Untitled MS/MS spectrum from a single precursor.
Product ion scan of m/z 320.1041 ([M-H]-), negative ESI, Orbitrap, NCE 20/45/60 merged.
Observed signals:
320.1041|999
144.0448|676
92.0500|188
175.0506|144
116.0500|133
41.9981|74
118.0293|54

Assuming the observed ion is [M-H]-, M is 320.1041 + 1.0073 = 321.1114 Da.
25 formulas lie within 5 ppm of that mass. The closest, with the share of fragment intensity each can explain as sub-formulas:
C18H15N3O3 +0.1 ppm, 100%
C13H16ClN7O +2.8 ppm, 100%
C12H16N7O2P +3.3 ppm, 100%
C15H16FN3O4 -3.4 ppm, 100%
C13H15F4N3O2 +4.2 ppm, 100%
Rather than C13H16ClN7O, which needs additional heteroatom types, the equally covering C18H15N3O3 is selected (+0.1 ppm, RDBE 13).
Which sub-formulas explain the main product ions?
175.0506 C9H7N2O2-, loss of C9H7NO
144.0448 C9H6NO-, loss of C9H8N2O2
118.0293 C7H4NO-, loss of C11H10N2O2
116.0500 C8H6N-, loss of C10H8N2O3
92.0500 C6H6N-, loss of C12H8N2O3
41.9981 CNO-, loss of C17H14N2O2; cyanate
Which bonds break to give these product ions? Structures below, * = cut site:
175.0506 *C(=O)Nc1cccc(C(=O)NC)c1
144.0448 *c1cc2ccccc2[nH]c1=O
92.0500 *Nc1cccc(*)c1
The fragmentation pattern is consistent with CNC(=O)c1cccc(NC(=O)c2cc3ccccc3[nH]c2=O)c1, formula C18H15N3O3.
